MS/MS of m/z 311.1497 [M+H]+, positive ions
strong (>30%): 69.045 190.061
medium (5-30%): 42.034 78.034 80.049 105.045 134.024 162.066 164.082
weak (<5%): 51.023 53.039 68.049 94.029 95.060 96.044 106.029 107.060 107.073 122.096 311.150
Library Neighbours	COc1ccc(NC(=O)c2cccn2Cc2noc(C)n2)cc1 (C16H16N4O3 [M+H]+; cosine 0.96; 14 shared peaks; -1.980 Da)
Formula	C17H18N4O2
Fragments	190.061 C9H8N3O2+; 162.066 C8H8N3O+; 69.045 C3H5N2+
Smiles	Cc1cc(C)cc(NC(=O)c2cccn2Cc2noc(C)n2)c1
Instrument	Orbitrap ID-X, MSn scans merged into one pseudo-MS2
Collision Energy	NCE 15/20/40/60 merged
